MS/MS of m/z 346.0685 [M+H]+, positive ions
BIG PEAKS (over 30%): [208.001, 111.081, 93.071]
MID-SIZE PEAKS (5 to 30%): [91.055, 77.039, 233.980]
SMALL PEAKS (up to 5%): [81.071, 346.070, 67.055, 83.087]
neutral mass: 345.0606
candidate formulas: C9H12F4N5O3P (-0.5 ppm), C16H15N3O2S2 (+1.9 ppm), C24H8FNO (+6.5 ppm), C10H17ClF5NO2S (+6.8 ppm); 102 CHNOPSFCl formulas within 10 ppm
formula: C16H15N3O2S2
smiles: O=C(Nc1nc2ccc3scnc3c2s1)C1OCC2CCCC21
instrument: Bruker timsTOF Pro 2
collision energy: 40 eV
ccs: 180.5
